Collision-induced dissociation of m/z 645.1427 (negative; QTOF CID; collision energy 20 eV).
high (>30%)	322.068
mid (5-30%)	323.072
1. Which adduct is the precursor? [2M-H]-
2. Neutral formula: C11H15F2N3O4S
